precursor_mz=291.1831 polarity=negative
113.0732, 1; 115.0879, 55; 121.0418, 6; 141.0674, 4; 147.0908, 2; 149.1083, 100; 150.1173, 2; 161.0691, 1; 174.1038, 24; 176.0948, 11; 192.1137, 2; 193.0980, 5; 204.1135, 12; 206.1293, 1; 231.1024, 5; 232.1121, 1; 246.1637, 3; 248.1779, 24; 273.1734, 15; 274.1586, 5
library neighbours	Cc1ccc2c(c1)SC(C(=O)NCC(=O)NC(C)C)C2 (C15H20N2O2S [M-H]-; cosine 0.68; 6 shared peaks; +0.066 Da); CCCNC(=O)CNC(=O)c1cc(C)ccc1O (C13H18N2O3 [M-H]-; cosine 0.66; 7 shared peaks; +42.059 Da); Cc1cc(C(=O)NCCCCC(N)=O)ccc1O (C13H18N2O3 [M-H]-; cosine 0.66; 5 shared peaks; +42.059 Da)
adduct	[M-H]-
formula	C15H24N4O2
neutral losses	H2O (water) to 273.1734; CHNO (isocyanic acid) to 248.1779
smiles	CC(C)N(CC(N)=O)C(=O)c1c[nH]nc1C1CCCCC1
instrument	Bruker timsTOF Pro 2
collision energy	40 eV
ccs	174.1
